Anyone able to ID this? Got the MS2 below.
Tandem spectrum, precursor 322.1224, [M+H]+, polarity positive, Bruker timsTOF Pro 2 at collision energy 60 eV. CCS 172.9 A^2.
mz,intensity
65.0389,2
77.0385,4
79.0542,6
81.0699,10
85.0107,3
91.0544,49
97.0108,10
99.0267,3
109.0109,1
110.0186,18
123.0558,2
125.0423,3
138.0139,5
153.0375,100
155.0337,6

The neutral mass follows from [M+H]+ as 322.1224 - 1.0073 = 321.1151 Da.
Accurate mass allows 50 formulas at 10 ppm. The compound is C15H19N3O3S (+1.3 ppm, 8 rings plus double bonds).
Breaking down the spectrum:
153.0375 C8H9OS+, loss of C7H11N3O2
110.0186 C6H6S+, loss of C9H14N3O3
97.0108 C5H5S+, loss of C10H15N3O3
Rough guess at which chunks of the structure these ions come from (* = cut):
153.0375 *C(=O)c1cc(CC)c(C)s1
97.0108 *c1cc(*)c(C)s1
Candidate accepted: CCc1cc(C(=O)NC2(c3ncon3)CCOCC2)sc1C, C15H19N3O3S.
